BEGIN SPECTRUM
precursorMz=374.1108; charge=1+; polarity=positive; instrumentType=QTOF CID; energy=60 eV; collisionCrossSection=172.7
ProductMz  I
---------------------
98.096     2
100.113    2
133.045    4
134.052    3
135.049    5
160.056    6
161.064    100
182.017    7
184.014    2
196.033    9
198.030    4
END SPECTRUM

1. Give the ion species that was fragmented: [M+H]+
2. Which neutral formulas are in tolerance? C16H21ClFN3O2S (+2.2 ppm), C15H16N7O3P (-4.6 ppm), C19H20ClN3OS (+5.3 ppm), C11H24ClN5O3S2 (+7.0 ppm); 115 CHNOPSFCl formulas within 10 ppm
3. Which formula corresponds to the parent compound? C16H21ClFN3O2S
4. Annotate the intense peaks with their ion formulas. 196.033 C10H8ClFN+, 182.017 C9H6ClFN+, 160.056 C10H7FN+, 133.045 C9H6F+
5. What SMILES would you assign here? O=S(=O)(NCCc1c[nH]c2cc(F)c(Cl)cc12)N1CCCCCC1
